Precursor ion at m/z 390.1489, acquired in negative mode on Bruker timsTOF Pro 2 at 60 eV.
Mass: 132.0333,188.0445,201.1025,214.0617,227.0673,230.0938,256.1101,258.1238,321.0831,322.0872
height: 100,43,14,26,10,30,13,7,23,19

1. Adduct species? [M-H]-
2. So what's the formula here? C19H25N3O4S
3. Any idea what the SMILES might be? CC1CN(C(=O)c2ccc3c(c2)[nH]c(=O)n3C2CCCC2)CCS(=O)(=O)C1
4. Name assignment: 4-(1-cyclopentyl-2-oxo-2,3-dihydro-1H-1,3-benzodiazole-5-carbonyl)-6-methyl-1lambda6,4-thiazepane-1,1-dione
